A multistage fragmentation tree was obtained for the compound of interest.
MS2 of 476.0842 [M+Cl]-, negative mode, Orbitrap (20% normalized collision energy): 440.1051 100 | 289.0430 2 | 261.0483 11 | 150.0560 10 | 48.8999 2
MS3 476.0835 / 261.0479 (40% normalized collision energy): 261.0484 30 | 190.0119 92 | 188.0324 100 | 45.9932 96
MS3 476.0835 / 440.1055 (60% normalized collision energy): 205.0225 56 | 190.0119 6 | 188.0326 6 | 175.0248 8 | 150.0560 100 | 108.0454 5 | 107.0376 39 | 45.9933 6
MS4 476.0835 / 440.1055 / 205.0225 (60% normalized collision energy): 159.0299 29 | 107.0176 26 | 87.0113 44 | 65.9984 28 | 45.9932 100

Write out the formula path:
C19H18ClF3N3O6-, minus ClH gives C19H17F3N3O6-, minus C12H13NO4 gives C7H4F3N2O2-
FORMULA: C19H18F3N3O6
SMILES: c1(OCC(C)(O)C(=O)Nc2ccc([N+](=O)[O-])c(C(F)(F)F)c2)ccc(NC(C)=O)cc1
NAME: Andarine
